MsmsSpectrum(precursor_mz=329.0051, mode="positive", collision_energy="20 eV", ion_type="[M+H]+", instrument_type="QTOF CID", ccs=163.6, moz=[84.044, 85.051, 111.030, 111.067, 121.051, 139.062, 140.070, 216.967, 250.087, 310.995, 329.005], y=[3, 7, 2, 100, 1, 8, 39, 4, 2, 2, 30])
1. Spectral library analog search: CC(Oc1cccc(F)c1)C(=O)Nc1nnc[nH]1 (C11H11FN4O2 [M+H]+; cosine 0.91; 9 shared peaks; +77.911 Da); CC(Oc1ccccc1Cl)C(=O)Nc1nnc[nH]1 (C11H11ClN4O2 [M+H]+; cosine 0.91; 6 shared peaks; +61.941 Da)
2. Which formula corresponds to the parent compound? C11H10BrFN4O2
3. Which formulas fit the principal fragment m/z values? 216.967 C8H7BrFO+, 139.062 C5H7N4O+, 85.051 C2H5N4+
4. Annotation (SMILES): CC(Oc1ccc(F)cc1Br)C(=O)Nc1nnc[nH]1
